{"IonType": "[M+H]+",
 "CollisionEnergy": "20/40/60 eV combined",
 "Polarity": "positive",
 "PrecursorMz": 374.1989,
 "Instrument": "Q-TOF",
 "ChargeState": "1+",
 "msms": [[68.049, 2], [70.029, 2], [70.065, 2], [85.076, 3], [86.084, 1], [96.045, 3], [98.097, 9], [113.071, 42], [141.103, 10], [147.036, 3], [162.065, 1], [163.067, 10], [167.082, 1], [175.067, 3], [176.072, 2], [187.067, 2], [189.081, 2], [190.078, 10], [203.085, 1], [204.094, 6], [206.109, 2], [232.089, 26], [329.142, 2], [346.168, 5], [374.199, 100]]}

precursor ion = C19H25FN5O2+
formula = C19H24FN5O2
rdbe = 10
groups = amide, tertiary amine, aniline nitrogen, nitrile, benzene ring, piperazine, pyrrolidine
smiles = CN(C)C1CCN(C(=O)C(=O)N2CCN(c3ccc(F)cc3C#N)CC2)C1
